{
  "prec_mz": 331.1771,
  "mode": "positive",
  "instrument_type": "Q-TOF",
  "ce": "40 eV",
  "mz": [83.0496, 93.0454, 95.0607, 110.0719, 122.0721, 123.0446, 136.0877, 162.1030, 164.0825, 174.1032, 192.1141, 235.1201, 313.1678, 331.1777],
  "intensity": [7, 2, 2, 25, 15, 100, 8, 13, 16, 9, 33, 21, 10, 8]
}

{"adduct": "[M+H]+", "formula": "C17H22N4O3", "groups": "amide, aniline nitrogen, furan, pyrimidine", "smiles": "C1CC(NC(=O)c2oc(C)cc2C)C(Nc2ccnc(C)n2)CO1"}
